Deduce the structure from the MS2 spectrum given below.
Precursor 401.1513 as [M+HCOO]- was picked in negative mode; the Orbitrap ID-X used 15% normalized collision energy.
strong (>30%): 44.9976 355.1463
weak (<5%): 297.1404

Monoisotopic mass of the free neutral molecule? 356.1536. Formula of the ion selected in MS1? C21H22FN2O5-. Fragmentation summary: 355.1463 C20H20FN2O3-, 297.1404 C18H18FN2O-. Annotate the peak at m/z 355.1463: C20H20FN2O3-. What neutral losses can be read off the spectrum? CH2O2 (formic acid from the adduct) to 355.1463. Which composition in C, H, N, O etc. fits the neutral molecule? C20H21FN2O3. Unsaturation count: 11. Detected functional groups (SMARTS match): amide; lactam; benzene ring; aryl fluoride. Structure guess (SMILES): Cc1ccc(OCC(=O)NCC2CC(=O)N(c3ccc(F)cc3)C2)cc1.
